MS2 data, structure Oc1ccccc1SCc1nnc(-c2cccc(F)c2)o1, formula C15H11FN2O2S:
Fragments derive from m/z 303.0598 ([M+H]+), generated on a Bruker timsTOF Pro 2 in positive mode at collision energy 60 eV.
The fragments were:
74.016 : 6
75.024 : 20
82.022 : 4
95.030 : 100
101.039 : 22
109.032 : 48
121.045 : 20
122.040 : 8
123.024 : 41
136.044 : 46
149.051 : 3
Ion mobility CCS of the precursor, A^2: 167.2
